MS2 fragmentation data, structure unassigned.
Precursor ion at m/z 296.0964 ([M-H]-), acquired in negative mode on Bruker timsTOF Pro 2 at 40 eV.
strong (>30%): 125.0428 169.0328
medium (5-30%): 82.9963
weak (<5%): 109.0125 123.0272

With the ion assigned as [M-H]-, the free molecule has mass 296.0964 + 1.0073 = 297.1037.
For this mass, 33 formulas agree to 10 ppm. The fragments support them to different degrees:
C12H13F2N5O2 -0.2 ppm, 100%
C14H19NO4S +0.7 ppm, 100%
C11H20FNO5S -3.2 ppm, 100%
C11H17F2NO6 +4.3 ppm, 100%
C10H15N7O2S +9.7 ppm, 100%
C14H19NO4S or C12H13F2N5O2? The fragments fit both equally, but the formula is C14H19NO4S (+0.7 ppm, RDBE 6).
Working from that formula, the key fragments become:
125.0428 C7H9S-, loss of C7H9NO4
82.9963 C4H3S-, loss of C10H15NO4
Give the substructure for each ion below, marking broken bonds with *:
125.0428 *C(C)Cc1cccs1
82.9963 *c1cccs1
Solution: 2-{4-[2-methyl-3-(thiophen-2-yl)propanoyl]morpholin-2-yl}acetic acid (C14H19NO4S), SMILES c1ccc(CC(C)C(=O)N2CCOC(CC(=O)O)C2)s1.
